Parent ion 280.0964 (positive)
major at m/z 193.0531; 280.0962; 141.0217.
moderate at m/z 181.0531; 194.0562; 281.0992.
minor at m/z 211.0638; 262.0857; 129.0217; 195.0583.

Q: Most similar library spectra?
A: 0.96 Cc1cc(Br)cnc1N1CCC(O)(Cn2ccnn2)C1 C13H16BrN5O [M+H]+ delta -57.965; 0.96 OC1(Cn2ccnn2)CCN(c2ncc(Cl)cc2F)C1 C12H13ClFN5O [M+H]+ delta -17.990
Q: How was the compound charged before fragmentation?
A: [M+H]+
Q: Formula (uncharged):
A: C12H14ClN5O
Q: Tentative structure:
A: OC1(Cn2ccnn2)CCN(c2ncccc2Cl)C1
Q: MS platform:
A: Bruker timsTOF Pro 2
Q: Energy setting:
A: 20 eV
Q: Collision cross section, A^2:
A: 154.8
